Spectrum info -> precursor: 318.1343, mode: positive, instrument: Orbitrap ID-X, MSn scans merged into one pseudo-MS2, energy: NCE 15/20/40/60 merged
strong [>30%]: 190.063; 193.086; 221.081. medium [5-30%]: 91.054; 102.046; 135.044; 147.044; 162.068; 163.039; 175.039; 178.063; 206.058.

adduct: [M+H]+
formula: C17H19NO5
fragments: 221.081 C12H13O4+; 193.086 C11H13O3+; 190.063 C11H10O3+
np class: Alkaloids / Lysine alkaloids
smiles: COc1cc(C=CC(=O)N2CCC=CC2=O)cc(OC)c1OC
name: Piperlongumine
